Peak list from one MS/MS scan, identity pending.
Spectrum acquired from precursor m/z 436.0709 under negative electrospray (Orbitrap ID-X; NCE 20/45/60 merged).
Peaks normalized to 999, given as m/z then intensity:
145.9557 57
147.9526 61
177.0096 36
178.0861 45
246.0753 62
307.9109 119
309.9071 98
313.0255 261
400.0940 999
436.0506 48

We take [M+Cl]-, so the intact neutral weighs 436.0709 - 34.9694 = 401.1015 Da.
89 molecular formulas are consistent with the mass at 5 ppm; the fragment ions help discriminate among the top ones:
C11H20FN5O8S -0.4 ppm, 33%
C19H16FN3O6 -2.0 ppm, 81%
C13H24ClN3O7S -2.1 ppm, 78%
C21H20ClNO5 -3.7 ppm, 84%
In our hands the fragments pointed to C21H20ClNO5: -3.7 ppm, RDBE 12.
Proposed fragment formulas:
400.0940 C21H19ClNO5-, loss of hydrogen chloride (ClH)
313.0255 C17H10ClO4-, loss of C4H10ClNO
246.0753 C13H12NO4-, loss of C8H8Cl2O
Proposed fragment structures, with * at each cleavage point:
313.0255 *CC(*)c1c(O)cc(O)c2c(=O)cc(-c3ccccc3Cl)oc12
Our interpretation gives riviciclib (C21H20ClNO5): c1(O)cc(O)c(C2CCN(C)C2CO)c2oc(-c3ccccc3Cl)cc(=O)c12
Which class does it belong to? Phenylpropanoids and polyketides > Flavonoids > Flavones
